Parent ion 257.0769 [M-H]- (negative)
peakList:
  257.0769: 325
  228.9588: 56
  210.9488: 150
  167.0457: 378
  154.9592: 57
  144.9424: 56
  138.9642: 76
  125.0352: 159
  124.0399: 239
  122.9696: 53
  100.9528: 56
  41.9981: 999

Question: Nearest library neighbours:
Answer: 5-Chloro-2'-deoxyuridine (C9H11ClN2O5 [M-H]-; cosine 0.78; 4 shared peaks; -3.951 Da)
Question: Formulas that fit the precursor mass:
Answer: C10H17ClF2O3 (+2.9 ppm), C10H14N2O6 (-3.9 ppm), C6H16ClFN6S (+4.7 ppm); 12 CHNOPSFCl formulas within 5 ppm
Question: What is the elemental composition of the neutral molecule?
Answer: C10H14N2O6
Question: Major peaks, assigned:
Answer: 167.0457 C7H7N2O3-; 125.0352 C5H5N2O2-; 124.0399 C6H6NO2-; 41.9981 CNO-
Question: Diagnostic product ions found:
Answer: 41.9981 = cyanate
Question: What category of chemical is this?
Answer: Nucleosides, nucleotides, and analogues > Pyrimidine nucleosides
Question: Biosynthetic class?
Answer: Carbohydrates / Nucleosides / Pyrimidine nucleos(t)ides
Question: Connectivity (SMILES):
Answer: Cc1cn(C2OC(CO)C(O)C2O)c(=O)[nH]c1=O
Question: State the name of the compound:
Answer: 5-Methyluridine
Question: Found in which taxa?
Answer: Ctenodiscus crispatus
Question: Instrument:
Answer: Orbitrap ID-X
Question: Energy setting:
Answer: NCE 20/30/60 merged
